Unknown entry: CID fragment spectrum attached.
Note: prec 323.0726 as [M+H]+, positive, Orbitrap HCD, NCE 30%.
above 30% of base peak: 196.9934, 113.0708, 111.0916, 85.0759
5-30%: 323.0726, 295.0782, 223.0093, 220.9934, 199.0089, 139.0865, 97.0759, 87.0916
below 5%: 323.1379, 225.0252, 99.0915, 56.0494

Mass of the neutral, [M+H]+ basis: 323.0726 - 1.0073 = 322.0653 Da
Note: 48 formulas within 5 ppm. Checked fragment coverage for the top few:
C13H15N4O2PS 0.0 ppm, 99%
C7H14F3N4O5P -0.2 ppm, 99%
C14H15ClN4OS -0.6 ppm, 100%
C11H18N2O5S2 -1.2 ppm, 100%
C9H12F2N6O3S -2.0 ppm, 98%
Product-ion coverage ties C14H15ClN4OS with C11H18N2O5S2; formula assigned as C14H15ClN4OS (-0.6 ppm, RDBE 9).
Sub-formulas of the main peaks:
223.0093 C10H8ClN2S+, loss of C4H8N2O
196.9934 C8H6ClN2S+, loss of C6H10N2O
113.0708 C5H9N2O+, loss of C9H7ClN2S
111.0916 C6H11N2+, loss of C8H5ClN2OS
85.0759 C4H9N2+, loss of C10H7ClN2OS
Observed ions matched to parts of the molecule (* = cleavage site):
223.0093 *C1CN(c2nc3c(Cl)cccc3s2)C1
113.0708 *C(*)N1CCNC(=O)C1
The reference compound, O=C1CN(C2CN(c3nc4c(Cl)cccc4s3)C2)CCN1, has the formula C14H15ClN4OS.
